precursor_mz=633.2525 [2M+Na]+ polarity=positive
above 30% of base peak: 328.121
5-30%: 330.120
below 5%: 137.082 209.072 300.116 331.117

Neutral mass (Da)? 305.1310. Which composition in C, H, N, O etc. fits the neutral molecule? C14H19N5OS. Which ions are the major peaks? 328.121 C14H19N5NaOS+. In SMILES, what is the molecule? CCCNC(=O)C(C)SCc1nnnn1-c1ccccc1. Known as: 2-{[(1-phenyl-1H-1,2,3,4-tetrazol-5-yl)methyl]sulfanyl}-N-propylpropanamide. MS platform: Bruker timsTOF Pro 2. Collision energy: 20/40/60 eV combined. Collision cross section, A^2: 254.3.
